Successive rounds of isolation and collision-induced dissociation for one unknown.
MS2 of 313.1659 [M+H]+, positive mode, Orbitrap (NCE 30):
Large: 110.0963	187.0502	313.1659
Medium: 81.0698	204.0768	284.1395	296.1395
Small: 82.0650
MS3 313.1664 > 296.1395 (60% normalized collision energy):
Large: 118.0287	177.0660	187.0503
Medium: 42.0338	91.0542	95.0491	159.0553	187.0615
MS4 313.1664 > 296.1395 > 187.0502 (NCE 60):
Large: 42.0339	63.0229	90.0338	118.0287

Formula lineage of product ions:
C17H21N4O2+ -(H3N)-> C17H18N3O2+ -(C7H11N)-> C10H7N2O2+
{"formula": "C17H20N4O2", "smiles": "C1CC2(C1)NCCC2NC(=O)c1ccc2c(=O)[nH]c(C)nc2c1"}
